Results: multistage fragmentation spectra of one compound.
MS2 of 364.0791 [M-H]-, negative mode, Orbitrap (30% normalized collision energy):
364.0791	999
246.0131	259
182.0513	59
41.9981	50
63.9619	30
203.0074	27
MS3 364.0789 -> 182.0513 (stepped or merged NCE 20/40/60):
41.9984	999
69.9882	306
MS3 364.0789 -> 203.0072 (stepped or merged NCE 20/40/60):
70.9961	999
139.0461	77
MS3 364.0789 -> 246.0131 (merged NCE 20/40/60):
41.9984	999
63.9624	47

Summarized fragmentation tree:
C16H18N3O3S2- -(C8H8NO2S)-> C8H10N2OS-
- Formula: C16H19N3O3S2
- Top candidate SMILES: c1cccc2c1N(S(=O)(=O)NC(=O)c1sc(CCC)nc1C)CC2
